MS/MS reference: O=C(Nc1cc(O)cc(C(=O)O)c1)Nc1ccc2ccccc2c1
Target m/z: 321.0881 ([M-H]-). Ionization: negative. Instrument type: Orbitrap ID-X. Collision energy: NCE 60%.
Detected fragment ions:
large: 108.0450 66.0344 67.0184 | medium: 41.9981 142.0657 91.0185 134.0246 44.9978 65.0392 65.9980 40.0189 152.0352
